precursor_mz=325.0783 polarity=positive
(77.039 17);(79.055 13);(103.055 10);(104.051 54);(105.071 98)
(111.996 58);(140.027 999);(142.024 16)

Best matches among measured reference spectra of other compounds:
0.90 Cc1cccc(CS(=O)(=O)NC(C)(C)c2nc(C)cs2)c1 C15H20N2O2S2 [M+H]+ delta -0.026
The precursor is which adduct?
[M+H]+
Identify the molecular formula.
C15H17ClN2O2S
Formula, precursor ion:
C15H18ClN2O2S+
Output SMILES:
Cc1ccc(S(=O)(=O)NC(C)c2ccc(Cl)cn2)c(C)c1
MS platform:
Bruker timsTOF Pro 2
Energy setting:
40 eV
Collision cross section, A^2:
171.2
